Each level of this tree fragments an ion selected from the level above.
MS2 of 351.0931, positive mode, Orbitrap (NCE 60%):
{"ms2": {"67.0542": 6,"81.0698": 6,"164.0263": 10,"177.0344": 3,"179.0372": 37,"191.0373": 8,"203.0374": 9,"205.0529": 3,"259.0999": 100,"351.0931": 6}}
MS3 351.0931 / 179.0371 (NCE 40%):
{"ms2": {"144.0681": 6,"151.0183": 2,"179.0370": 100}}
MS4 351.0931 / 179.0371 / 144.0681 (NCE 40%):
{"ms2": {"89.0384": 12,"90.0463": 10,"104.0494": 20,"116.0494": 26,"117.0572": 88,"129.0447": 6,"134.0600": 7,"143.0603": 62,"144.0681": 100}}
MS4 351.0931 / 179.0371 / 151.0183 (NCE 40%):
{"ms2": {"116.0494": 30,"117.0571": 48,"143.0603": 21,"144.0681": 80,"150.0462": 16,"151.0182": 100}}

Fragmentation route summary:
C17H20ClN2O2S+, minus C8H12O2S gives C9H8ClN2+, minus Cl gives C9H8N2+
C17H20ClN2O2S+, minus C8H12O2S gives C9H8ClN2+, minus CH2N gives C8H6ClN+
Adduct: [M+H]+
Formula: C17H19ClN2O2S
Smiles: O=S1(=O)CCC2(CCCN(c3ccnc4cc(Cl)ccc34)C2)C1
Name: 7-(7-chloroquinolin-4-yl)-2lambda6-thia-7-azaspiro[4.5]decane-2,2-dione
